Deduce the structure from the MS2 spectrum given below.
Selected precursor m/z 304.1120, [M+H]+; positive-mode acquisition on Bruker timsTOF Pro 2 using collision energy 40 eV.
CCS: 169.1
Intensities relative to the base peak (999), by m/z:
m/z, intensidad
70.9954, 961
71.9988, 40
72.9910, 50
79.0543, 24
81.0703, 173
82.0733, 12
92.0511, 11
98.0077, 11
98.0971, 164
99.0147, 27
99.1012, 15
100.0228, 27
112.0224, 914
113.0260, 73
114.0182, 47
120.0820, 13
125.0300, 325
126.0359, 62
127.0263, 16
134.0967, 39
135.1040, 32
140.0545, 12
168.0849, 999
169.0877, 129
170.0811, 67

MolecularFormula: C15H17N3O2S. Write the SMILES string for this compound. CC(C)CCc1nc(Cn2c(=O)oc3cccnc32)cs1.
